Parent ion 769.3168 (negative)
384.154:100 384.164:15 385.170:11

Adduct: [2M-H]-
Formula: C18H22F3N3O3
Precursor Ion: C36H43F6N6O6-
Instrument: Bruker timsTOF Pro 2
Collision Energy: 20 eV
Ccs: 260.7
